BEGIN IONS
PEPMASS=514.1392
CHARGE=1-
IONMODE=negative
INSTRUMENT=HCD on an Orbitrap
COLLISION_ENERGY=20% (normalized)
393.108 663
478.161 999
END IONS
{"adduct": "[M+Cl]-", "candidate_formulas": "C19H30ClF4NO6 (0.0 ppm), C23H25ClF3N5O (-0.4 ppm), C18H22F5N7O3 (-1.3 ppm), C20H26ClN7O5 (+2.9 ppm), C14H32F2N7O3PS2 (-3.3 ppm); 135 CHNOPSFCl formulas within 5 ppm", "formula": "C23H25ClF3N5O", "fragments": "478.161 C23H24ClF3N5O-, 393.108 C19H17ClF3N4-", "rdbe": "12", "name": "NVS-PAK1-1", "smiles": "CC(C)NC(=O)N1CCC(N=C2Nc3cc(F)ccc3N(CC(F)F)c3ccc(Cl)cc32)C1"}
